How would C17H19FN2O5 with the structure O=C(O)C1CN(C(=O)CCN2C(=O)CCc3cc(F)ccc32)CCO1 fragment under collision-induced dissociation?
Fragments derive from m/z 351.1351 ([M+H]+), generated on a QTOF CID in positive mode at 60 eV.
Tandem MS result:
86.060 ... 4
103.054 ... 6
123.061 ... 4
124.056 ... 7
130.066 ... 16
133.045 ... 3
135.048 ... 18
148.057 ... 6
150.072 ... 100
166.067 ... 33
178.066 ... 3
191.012 ... 3
